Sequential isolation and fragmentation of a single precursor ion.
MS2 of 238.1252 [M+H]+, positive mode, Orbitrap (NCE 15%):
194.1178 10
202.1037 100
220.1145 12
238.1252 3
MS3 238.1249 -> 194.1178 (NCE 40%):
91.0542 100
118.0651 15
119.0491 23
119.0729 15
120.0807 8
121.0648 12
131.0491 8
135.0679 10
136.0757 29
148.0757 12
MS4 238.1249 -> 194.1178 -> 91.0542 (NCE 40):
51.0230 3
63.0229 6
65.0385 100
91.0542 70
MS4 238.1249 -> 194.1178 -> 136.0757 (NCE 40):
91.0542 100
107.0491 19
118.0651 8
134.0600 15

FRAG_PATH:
C11H17BNO4+ -(BHO2)-> C11H16NO2+ -(C4H9NO2)-> C7H7+
C11H17BNO4+ -(BHO2)-> C11H16NO2+ -(C3H6O)-> C8H10NO+
Which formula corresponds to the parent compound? C11H16BNO4. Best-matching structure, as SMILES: NCC1OB(O)c2c(OCCCO)cccc21. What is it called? Epetraborole.
